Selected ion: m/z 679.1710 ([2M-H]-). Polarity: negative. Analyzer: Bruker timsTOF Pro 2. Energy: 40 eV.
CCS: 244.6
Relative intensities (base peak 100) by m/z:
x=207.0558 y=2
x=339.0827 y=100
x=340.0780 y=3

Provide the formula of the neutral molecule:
C15H17FN2O4S
